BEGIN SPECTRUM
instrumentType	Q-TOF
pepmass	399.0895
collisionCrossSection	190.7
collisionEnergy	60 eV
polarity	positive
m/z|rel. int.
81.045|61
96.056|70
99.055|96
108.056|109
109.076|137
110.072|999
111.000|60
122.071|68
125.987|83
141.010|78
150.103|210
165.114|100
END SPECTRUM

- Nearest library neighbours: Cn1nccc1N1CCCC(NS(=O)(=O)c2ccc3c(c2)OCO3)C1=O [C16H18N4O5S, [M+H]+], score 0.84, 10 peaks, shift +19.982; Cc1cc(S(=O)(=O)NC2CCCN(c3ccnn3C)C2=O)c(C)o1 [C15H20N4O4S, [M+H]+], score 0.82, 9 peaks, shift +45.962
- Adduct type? [M+H]+
- Elemental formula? C16H19ClN4O4S
- Annotated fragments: 165.114 C8H13N4+, 150.103 C8H12N3+, 110.072 C5H8N3+, 109.076 C6H9N2+, 108.056 C5H6N3+
- Proposed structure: COc1ccc(Cl)c(S(=O)(=O)NC2CCCN(c3ccnn3C)C2=O)c1
